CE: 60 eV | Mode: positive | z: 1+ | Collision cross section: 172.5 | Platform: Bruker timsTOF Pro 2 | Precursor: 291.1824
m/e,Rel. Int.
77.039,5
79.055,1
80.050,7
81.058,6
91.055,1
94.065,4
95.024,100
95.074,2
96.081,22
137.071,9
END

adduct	[M+H]+
neutral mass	290.1743
precursor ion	C15H23N4O2+
fragments	137.071 C7H9N2O+; 96.081 C6H10N+; 95.024 C4H3N2O+; 94.065 C6H8N+; 80.050 C5H6N+
formula	C15H22N4O2
groups	amide; pyrazole
smiles	Cc1noc(C)c1C(C)(C)NC(=O)c1ccn(C(C)C)n1
name	N-[2-(3,5-dimethyl-1,2-oxazol-4-yl)propan-2-yl]-1-(propan-2-yl)-1H-pyrazole-3-carboxamide
